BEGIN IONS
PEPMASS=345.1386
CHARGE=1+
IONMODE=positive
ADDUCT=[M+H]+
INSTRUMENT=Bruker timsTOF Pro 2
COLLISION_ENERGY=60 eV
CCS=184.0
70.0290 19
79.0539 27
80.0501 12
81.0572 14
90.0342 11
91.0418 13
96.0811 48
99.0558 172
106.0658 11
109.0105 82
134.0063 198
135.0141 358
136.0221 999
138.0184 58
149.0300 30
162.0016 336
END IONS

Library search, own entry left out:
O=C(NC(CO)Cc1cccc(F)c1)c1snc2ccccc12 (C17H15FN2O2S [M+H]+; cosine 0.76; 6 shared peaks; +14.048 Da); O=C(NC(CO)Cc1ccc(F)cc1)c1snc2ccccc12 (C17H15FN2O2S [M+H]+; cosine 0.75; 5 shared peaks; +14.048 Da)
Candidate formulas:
C9H22ClFN8OS (+1.0 ppm), C14H21FN4O3S (-1.5 ppm), C17H20N4O2S (+1.8 ppm), C16H22ClF5 (-4.9 ppm), C14H16N8O3 (-9.3 ppm); 72 CHNOPSFCl formulas within 10 ppm
So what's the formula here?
C17H20N4O2S
Which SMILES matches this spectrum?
C1CN(CC2CCN(C(=O)c3cc4ccncc4s3)CC2)C(=O)N1
